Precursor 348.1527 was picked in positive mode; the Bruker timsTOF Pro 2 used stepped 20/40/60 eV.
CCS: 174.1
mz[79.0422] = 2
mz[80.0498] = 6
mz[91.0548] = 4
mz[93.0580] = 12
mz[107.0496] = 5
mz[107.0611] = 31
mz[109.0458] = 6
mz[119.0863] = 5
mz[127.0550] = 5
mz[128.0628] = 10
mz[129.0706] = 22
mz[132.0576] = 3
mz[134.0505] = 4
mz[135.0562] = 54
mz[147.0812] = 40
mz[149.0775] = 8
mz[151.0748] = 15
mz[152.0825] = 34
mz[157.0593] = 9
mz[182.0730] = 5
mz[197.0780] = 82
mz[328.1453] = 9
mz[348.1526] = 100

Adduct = [M+H]+
Candidate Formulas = C16H24F2NO3P (-2.2 ppm), C18H19F2N3O2 (+2.6 ppm), C12H21N5O7 (+3.8 ppm), C9H23ClFN7O4 (-8.6 ppm), C10H21N9O3S (-9.7 ppm); 60 CHNOPSFCl formulas within 10 ppm
Formula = C18H19F2N3O2
Precursor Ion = C18H20F2N3O2+
Diagnostic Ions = 91.0548 = benzyl/tropylium
Smiles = O=C(NCc1ccncc1)NC1CCCc2cc(OC(F)F)ccc21
Name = 3-[6-(difluoromethoxy)-1,2,3,4-tetrahydronaphthalen-1-yl]-1-[(pyridin-4-yl)methyl]urea
